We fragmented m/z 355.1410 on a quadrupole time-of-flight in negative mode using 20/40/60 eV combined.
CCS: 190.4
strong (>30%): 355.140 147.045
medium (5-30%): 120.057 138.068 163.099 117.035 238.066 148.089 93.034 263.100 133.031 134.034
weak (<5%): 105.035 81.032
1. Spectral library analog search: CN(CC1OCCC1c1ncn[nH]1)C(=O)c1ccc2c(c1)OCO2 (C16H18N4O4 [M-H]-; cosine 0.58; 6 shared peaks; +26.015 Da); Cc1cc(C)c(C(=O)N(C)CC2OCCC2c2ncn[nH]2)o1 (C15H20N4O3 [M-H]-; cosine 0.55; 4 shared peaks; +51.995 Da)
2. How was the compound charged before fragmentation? [M-H]-
3. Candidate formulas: C18H20N4O4 (-0.5 ppm), C12H21N8O3P (+2.4 ppm), C15H27ClF2N2OS (-5.0 ppm); 70 CHNOPSFCl formulas within 10 ppm
4. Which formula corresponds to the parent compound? C18H20N4O4
5. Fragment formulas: 147.045 C9H7O2-, 138.068 C6H8N3O-, 120.057 C6H6N3-
6. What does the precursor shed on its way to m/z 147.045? C9H12N4O2
7. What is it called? 3-methoxy-N-methyl-N-{[(2S,3S)-3-(1H-1,2,4-triazol-5-yl)oxolan-2-yl]methyl}-1-benzofuran-2-carboxamide
8. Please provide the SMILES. COc1c(C(=O)N(C)CC2OCCC2c2ncn[nH]2)oc2ccccc12
